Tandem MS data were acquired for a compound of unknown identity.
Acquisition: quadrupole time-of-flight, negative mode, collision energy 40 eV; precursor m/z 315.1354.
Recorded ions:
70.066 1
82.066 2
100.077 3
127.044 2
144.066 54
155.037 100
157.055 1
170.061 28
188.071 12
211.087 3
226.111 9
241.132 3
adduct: [M-H]-
formula: C17H20N2O4
smiles: Cn1cc(CC(=O)N2CCOC(CC(=O)O)C2)c2ccccc21
